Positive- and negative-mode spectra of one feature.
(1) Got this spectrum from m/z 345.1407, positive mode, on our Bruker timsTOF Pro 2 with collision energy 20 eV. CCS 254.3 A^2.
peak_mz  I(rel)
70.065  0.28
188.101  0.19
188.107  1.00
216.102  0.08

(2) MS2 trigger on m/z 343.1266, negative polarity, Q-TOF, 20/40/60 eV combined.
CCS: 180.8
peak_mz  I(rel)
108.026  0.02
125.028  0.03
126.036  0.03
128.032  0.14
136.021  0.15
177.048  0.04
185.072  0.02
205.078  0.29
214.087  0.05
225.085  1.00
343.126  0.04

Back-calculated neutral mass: 344.1334 from 345.1407 as [M+H]+, 344.1339 from 343.1266 as [M-H]-.
formula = C19H18F2N2O2
fragments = from the [M+H]+ precursor, 216.102 C13H14NO2+, 188.107 C12H14NO+, 70.065 C4H8N+
smiles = O=C(Nc1cc(F)ccc1F)C1CCCN1C(=O)Cc1ccccc1
